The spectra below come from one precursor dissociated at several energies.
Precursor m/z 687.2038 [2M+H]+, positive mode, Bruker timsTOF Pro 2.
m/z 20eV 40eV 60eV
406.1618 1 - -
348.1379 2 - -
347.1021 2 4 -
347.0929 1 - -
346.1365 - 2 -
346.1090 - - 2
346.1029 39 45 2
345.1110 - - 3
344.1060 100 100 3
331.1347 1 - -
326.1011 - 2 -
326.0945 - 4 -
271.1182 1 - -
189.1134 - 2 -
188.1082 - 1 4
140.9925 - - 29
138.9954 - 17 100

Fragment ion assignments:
138.9954 C7H4ClO+
Q: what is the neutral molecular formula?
C19H18ClNO3
Report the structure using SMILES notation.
O=C(O)c1ccccc1C1CCN(C(=O)c2ccc(Cl)cc2)CC1
